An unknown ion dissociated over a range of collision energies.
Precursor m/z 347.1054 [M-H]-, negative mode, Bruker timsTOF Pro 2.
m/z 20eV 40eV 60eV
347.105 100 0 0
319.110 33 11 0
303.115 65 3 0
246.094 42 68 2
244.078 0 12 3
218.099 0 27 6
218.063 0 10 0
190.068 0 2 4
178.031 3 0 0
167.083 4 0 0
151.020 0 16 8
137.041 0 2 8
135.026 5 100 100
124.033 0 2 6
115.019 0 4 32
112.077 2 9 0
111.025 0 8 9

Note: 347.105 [C17H16FN2O5-] is the top peak at low CE, replaced by 135.026 [C8H4FO-] once the energy is high.
Main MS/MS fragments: 319.110 C16H16FN2O4-; 303.115 C16H16FN2O3-; 246.094 C14H13FNO2-; 244.078 C14H11FNO2-; 218.099 C13H13FNO-; 135.026 C8H4FO-; 115.019 C8H3O-
Proposed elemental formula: C17H17FN2O5
Annotated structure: c1oc2ccc(F)cc2c1C(=O)N1CC(C(=O)NC)CCC1C(=O)O
